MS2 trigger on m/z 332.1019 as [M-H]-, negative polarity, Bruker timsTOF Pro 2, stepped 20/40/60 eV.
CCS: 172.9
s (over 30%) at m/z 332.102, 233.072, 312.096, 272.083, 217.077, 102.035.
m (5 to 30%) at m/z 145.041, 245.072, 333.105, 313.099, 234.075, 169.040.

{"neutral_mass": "333.1089", "fragments": "312.096 C17H12F2N3O-, 272.083 C17H10N3O-, 233.072 C15H9N2O-", "neutral_losses": "FH (hydrogen fluoride) to 312.096", "formula": "C17H14F3N3O", "groups": "amide, aniline nitrogen, nitrile, benzene ring, trifluoromethyl", "smiles": "N#Cc1ccccc1CNc1ccccc1C(=O)NCC(F)(F)F", "name": "2-{[(2-cyanophenyl)methyl]amino}-N-(2,2,2-trifluoroethyl)benzamide"}
